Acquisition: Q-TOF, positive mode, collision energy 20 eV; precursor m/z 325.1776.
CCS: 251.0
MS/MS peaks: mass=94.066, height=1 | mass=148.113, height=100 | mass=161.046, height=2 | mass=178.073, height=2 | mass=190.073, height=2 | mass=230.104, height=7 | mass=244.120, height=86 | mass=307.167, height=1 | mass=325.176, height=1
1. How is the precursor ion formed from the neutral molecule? [M+H]+
2. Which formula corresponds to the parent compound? C17H20N6O
3. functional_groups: amide, piperidine, pyrimidine
4. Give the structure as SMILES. Cc1ccnc2nc(C(=O)N3CCCCC3c3cccn3C)nn12
